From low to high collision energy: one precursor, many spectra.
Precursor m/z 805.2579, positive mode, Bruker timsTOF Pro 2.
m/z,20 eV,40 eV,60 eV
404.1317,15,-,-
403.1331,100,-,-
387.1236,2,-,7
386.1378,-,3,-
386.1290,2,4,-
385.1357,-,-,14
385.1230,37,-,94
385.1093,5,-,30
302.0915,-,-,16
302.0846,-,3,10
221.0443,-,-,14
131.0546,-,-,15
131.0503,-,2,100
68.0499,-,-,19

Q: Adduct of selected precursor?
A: [2M+H]+
Q: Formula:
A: C20H22N2O5S
Q: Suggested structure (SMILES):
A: O=C(O)c1ccc(CCNC(=O)c2cccc(S(=O)(=O)N3CCCC3)c2)cc1
